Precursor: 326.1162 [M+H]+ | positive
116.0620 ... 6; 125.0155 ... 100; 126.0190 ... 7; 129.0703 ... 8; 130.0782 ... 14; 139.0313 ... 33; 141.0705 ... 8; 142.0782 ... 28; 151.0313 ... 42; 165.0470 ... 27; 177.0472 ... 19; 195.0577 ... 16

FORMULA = C16H20ClNO4
FRAGMENTS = 165.0470 C10H10Cl+; 151.0313 C9H8Cl+; 142.0782 C11H10+; 139.0313 C8H8Cl+; 125.0155 C7H6Cl+
DIAGNOSTIC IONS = 125.0155 = chlorobenzyl
SMILES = CCC(NC(=O)C1(c2ccccc2Cl)CCOCC1)C(=O)O
NAME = 2-{[4-(2-chlorophenyl)oxan-4-yl]formamido}butanoic acid
INSTRUMENT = Bruker timsTOF Pro 2
COLLISION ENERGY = 40 eV
CCS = 164.3
